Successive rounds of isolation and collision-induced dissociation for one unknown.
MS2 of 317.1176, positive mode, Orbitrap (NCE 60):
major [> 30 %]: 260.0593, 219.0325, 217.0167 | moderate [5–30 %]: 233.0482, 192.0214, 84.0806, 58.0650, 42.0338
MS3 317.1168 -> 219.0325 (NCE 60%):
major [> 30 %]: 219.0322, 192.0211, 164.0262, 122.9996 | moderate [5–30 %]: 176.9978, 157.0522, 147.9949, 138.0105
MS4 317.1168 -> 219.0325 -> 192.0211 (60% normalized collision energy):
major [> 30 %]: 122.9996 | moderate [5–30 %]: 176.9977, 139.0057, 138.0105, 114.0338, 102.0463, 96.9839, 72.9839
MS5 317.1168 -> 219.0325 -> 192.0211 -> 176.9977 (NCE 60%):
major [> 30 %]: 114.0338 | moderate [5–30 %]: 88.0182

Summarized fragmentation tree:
C16H18ClN4O+ -(C5H10N2)-> C11H8ClN2O+ -(CHN)-> C10H7ClNO+ -(CH3)-> C9H4ClNO+
ADDUCT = [M+H]+
FORMULA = C16H17ClN4O
SMILES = C1CN(c2nc(C)nc3c2oc2ccc(Cl)cc23)CCN1C
NAME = H4 Receptor antagonist 1
